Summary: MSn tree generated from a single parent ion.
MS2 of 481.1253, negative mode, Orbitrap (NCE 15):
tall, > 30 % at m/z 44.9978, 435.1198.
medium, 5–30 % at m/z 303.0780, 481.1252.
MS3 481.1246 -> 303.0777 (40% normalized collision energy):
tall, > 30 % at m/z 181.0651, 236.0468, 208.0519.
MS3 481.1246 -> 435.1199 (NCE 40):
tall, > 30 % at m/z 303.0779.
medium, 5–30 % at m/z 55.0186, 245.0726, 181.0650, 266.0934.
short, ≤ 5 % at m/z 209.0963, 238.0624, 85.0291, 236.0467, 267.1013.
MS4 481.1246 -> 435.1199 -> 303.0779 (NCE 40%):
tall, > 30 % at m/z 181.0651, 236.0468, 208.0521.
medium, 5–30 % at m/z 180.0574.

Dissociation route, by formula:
C23H26ClO9- -(C6H10O6)-> C17H16ClO3-
C23H26ClO9- -(CH2O2)-> C22H24ClO7- -(C5H8O4)-> C17H16ClO3-
What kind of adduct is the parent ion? [M+HCOO]-
Give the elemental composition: C22H25ClO7
Give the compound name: Ertugliflozin
Proposed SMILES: CCOc1ccc(Cc2cc(C34OCC(CO)(O3)C(O)C(O)C4O)ccc2Cl)cc1
